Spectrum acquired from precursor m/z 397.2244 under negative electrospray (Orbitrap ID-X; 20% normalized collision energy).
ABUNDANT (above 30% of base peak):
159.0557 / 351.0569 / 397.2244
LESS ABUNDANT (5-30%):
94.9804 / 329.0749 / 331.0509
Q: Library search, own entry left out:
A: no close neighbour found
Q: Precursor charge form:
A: [M-H]-
Q: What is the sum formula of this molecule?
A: C22H30N4O3
Q: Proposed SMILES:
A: CC1(O)CCN(C2CCN(C(=O)CCNC(=O)c3cc4ccccc4[nH]3)CC2)C1
